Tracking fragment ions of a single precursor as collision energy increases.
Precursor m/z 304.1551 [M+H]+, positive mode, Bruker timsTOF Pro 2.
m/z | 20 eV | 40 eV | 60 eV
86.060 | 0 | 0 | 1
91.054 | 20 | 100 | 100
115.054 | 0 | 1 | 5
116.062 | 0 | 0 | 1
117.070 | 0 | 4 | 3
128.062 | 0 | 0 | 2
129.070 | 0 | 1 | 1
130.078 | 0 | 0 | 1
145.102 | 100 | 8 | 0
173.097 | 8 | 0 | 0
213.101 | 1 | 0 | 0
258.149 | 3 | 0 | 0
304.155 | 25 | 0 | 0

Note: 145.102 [C11H13+] is the top peak at low CE, replaced by 91.054 [C7H7+] once the energy is high.
Question: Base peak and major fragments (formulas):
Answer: 145.102 C11H13+; 91.054 C7H7+
Question: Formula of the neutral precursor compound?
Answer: C17H21NO4
Question: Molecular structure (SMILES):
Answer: O=C(O)C1CN(C(=O)C2(Cc3ccccc3)CCC2)CCO1
